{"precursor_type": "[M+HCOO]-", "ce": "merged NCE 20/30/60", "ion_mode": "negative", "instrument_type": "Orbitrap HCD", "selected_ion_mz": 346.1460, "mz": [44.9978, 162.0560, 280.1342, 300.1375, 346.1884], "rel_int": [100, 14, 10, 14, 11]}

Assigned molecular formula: C18H20FNO2. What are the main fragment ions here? 280.1342 C18H18NO2-, 162.0560 C9H8NO2-. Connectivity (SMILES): c1(C)cc(NC(=O)CCc2ccccc2F)cc(C)c1OC.
